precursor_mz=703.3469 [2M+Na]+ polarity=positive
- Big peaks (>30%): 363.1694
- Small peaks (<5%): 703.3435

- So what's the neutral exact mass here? 340.1787
- Give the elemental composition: C20H24N2O3
- How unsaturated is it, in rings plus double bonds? 10
- MS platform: Bruker timsTOF Pro 2
- Energy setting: stepped 20/40/60 eV
- CCS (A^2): 267.9
